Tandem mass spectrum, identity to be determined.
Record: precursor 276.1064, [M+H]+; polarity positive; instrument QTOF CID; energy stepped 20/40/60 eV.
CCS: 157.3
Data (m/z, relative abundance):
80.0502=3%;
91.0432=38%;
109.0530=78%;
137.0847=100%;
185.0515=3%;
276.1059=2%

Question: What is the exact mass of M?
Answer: 275.0980
Question: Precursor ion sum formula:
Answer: C15H18NO2S+
Question: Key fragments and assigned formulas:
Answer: 137.0847 C8H11NO+, 109.0530 C6H7NO+, 91.0432 C6H5N+
Question: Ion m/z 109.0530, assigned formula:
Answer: C6H7NO+
Question: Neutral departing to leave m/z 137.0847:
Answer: C7H7OS
Question: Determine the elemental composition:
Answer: C15H17NO2S
Question: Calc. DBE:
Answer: 8
Question: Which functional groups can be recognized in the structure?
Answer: benzene ring; pyridine
Question: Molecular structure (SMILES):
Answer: CCOc1cccc(CS(=O)Cc2ccccc2)n1
Question: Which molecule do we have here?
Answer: 2-ethoxy-6-(phenylmethanesulfinylmethyl)pyridine
